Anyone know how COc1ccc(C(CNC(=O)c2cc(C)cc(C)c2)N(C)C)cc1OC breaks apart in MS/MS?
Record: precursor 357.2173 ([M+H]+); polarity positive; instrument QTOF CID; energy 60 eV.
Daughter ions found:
105.070 (100) [C8H9+] / 133.065 (35) [C9H9O+] / 79.055 (23) [C6H7+] / 77.039 (17) [C6H5+] / 103.055 (16) [C8H7+]
